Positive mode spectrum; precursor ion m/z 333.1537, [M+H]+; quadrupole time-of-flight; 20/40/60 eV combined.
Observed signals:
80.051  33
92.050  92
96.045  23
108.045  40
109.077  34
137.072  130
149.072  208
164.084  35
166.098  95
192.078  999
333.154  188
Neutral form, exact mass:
332.1460
Formula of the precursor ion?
C14H20F3N4O2+
Fragment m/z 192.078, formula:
C9H10N3O2+
What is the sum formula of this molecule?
C14H19F3N4O2
Give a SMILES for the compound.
CC(C)C(NC(=O)N1CCc2c(ncn(C)c2=O)C1)C(F)(F)F
